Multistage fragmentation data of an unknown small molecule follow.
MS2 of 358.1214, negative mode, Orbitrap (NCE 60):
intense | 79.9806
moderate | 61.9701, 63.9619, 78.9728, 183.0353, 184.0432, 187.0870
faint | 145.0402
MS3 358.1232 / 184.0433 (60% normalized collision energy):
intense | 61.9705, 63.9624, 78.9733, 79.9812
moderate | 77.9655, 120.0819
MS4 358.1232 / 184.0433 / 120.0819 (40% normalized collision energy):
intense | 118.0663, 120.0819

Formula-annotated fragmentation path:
C18H20N3O3S-, minus C10H10N2O gives C8H10NO2S-, minus O2S gives C8H10N-
What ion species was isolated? [M-H]-. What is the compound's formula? C18H21N3O3S. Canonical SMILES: Cc1cc(S(N)(=O)=O)cc(C(=O)N2CCCC2c2ccncc2)c1C.
